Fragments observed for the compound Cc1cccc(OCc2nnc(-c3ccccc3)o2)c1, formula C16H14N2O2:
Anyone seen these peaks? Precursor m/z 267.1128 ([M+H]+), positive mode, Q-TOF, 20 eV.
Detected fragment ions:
over 30%: 105.0341 160.0633 103.0547 159.0556 267.1132. 5 to 30%: 121.0652 146.0605 77.0392 147.0556. up to 5%: 119.0608.
CCS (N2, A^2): 167.3
